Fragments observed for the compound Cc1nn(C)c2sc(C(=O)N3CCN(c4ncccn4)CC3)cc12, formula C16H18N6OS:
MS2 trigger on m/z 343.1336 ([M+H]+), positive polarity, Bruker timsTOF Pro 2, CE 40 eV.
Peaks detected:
m/z	RelativeIntensity	label
66.034	3	C4H4N+
107.061	2	C6H7N2+
110.007	14
122.072	2	C6H8N3+
149.084	3
151.033	6	C7H7N2S+
179.028	100	C8H7N2OS+
181.024	5
Collision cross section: 179.9
